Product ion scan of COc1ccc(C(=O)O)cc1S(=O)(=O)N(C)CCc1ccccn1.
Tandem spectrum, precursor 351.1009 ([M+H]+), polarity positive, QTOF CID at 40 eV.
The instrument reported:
77.039:20 79.054:24 93.058:40 95.049:14 106.066:99 120.081:15 121.029:34 123.045:14 135.092:11 151.040:14 167.034:46 215.001:100
CCS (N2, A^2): 178.4
